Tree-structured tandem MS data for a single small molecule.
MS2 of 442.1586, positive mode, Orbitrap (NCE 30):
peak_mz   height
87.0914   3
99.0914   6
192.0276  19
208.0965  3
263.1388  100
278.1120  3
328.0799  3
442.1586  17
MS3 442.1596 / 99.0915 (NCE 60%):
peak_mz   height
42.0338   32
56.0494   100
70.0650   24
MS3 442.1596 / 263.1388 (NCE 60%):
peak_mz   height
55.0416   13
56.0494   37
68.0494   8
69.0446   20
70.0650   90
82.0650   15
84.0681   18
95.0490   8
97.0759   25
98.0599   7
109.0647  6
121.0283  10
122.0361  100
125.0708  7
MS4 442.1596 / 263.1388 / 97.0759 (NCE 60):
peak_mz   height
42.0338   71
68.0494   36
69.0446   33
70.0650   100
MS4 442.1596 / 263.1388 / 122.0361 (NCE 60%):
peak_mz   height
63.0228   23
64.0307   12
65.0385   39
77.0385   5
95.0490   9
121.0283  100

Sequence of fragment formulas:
C23H25FN3O3S+, minus C18H14FNO3S gives C5H11N2+
C23H25FN3O3S+, minus C9H6FNS gives C14H19N2O3+, minus C9H10O3 gives C5H9N2+
C23H25FN3O3S+, minus C9H6FNS gives C14H19N2O3+, minus C7H13N2O gives C7H6O2+
{"adduct": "[M+H]+", "formula": "C23H24FN3O3S", "smiles": "COc1ccccc1OCC(=O)N1CCN(Cc2nc(-c3ccc(F)cc3)cs2)CC1"}
